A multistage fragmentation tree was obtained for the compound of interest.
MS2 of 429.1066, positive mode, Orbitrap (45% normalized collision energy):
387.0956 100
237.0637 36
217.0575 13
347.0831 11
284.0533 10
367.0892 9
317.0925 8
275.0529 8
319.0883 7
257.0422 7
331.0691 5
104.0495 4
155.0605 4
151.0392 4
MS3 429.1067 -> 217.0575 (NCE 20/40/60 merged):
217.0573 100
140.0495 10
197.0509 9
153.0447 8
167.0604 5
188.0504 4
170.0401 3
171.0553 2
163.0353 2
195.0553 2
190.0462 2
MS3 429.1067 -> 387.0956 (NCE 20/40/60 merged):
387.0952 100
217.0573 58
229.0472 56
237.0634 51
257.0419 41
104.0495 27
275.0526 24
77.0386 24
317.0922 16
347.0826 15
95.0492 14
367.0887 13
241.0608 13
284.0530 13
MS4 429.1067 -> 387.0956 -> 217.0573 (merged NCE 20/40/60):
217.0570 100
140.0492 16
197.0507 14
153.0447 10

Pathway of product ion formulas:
C22H16F3N2O4+ -(C2H2O)-> C20H14F3N2O3+
1. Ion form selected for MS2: [M+H]+
2. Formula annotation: C22H15F3N2O4
3. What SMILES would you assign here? CC(=O)Oc1ccc2c(=O)c(-c3cnn(-c4ccccc4)c3)c(C(F)(F)F)oc2c1C
4. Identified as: 8-methyl-4-oxo-3-(1-phenyl-1H-pyrazol-4-yl)-2-(trifluoromethyl)-4H-chromen-7-yl acetate
